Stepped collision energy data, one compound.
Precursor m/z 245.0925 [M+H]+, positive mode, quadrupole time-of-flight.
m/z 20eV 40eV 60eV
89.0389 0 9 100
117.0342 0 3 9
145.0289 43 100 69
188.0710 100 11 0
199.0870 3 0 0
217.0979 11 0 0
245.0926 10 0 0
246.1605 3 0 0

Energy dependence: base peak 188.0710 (C11H10NO2+) at low CE -> 89.0389 (C7H5+) at high CE.
{"fragments": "217.0979 C12H13N2O2+, 188.0710 C11H10NO2+, 145.0289 C9H5O2+, 89.0389 C7H5+", "formula": "C13H12N2O3", "smiles": "O=C1CN(C(=O)c2coc3ccccc23)CCN1", "name": "4-(1-benzofuran-3-carbonyl)piperazin-2-one"}
